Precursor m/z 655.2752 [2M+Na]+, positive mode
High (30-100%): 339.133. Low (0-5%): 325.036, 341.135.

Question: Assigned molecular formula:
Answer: C17H20N2O4
Question: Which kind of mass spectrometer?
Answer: Bruker timsTOF Pro 2
Question: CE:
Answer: 40 eV
Question: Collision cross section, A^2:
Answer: 241.0
